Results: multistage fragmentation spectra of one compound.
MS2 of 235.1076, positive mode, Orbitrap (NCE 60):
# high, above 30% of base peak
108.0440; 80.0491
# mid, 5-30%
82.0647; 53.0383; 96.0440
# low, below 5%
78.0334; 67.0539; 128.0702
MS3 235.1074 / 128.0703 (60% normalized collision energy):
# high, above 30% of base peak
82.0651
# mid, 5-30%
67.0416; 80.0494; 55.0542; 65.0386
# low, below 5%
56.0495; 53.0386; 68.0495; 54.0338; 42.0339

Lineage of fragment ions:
C12H15N2O3+, minus C6H5NO gives C6H10NO2+
adduct	[M+H]+
formula	C12H14N2O3
smiles	O=C(O)C1CCN(C(=O)c2cccnc2)CC1
